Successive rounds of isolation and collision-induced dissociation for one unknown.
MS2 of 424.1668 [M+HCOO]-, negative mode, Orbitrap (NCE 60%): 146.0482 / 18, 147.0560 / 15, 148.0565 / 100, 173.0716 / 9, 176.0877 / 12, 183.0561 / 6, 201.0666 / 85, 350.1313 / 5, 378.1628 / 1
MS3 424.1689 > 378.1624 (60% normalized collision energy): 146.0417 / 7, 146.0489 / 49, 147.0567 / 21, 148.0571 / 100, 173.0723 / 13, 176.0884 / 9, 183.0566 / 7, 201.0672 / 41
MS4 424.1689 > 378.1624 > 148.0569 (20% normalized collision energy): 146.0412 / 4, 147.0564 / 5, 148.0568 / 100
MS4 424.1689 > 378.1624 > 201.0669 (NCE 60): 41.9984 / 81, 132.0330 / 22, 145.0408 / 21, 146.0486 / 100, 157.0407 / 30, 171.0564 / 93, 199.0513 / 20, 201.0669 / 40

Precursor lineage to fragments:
C23H23FN3O4- -(CH2O2)-> C22H21FN3O2- -(C13H14N2O2)-> C9H7FN-
C23H23FN3O4- -(CH2O2)-> C22H21FN3O2- -(C11H12FN)-> C11H9N2O2-
1. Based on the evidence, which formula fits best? C22H22FN3O2
2. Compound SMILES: O=C(CCCc1ccc2[nH]c(=O)[nH]c2c1)N1CC2(CCC2)c2c(F)cccc21
